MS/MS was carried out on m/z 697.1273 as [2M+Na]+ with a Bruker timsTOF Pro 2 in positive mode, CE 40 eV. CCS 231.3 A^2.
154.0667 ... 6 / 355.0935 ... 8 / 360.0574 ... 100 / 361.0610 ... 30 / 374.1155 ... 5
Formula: C14H15ClF3NO3
Rdbe: 6
Smiles: O=C(CCOc1ccc(F)c(Cl)c1)N1CC(F)(F)CC1CO
Name: 3-(3-chloro-4-fluorophenoxy)-1-[4,4-difluoro-2-(hydroxymethyl)pyrrolidin-1-yl]propan-1-one
